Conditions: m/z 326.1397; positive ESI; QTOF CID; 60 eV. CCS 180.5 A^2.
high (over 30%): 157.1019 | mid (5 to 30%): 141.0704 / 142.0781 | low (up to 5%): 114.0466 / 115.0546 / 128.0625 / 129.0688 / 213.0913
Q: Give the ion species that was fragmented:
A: [M+H]+
Q: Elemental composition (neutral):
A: C19H19NO4
Q: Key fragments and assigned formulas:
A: 213.0913 C14H13O2+; 115.0546 C9H7+
Q: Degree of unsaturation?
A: 11
Q: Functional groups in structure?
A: ester, lactam, benzene ring
Q: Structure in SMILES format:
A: c1cc(C)ccc1OC(C)C(=O)Oc1ccc2c(c1)CCC(=O)N2
